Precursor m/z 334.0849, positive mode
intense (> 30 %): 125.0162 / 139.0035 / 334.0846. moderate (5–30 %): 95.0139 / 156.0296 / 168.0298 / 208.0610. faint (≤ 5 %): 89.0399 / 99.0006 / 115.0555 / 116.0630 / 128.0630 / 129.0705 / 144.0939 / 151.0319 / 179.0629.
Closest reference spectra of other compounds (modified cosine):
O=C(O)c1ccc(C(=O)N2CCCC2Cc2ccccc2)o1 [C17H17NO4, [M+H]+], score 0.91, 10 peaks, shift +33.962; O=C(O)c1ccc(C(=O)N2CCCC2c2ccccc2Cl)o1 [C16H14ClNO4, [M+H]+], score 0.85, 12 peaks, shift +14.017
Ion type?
[M+H]+
Suggest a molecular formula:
C17H16ClNO4
Q: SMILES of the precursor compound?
O=C(O)c1ccc(C(=O)N2CCCC2Cc2ccccc2Cl)o1
Which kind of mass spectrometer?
Bruker timsTOF Pro 2
Collision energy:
20/40/60 eV combined
Collision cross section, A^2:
171.4
